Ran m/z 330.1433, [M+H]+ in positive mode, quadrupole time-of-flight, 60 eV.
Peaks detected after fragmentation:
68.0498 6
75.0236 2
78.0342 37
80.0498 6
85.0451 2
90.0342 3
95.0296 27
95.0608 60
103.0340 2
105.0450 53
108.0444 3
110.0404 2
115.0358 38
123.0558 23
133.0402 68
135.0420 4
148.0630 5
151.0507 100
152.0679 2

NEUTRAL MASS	329.1351
FORMULA	C15H18F3N3O2
GROUPS	urea; pyridine; piperidine; pyrrolidine; trifluoromethyl
SMILES	CCOc1ncc(C)cc1NC(=O)N1CC2C(C1)C2C(F)(F)F
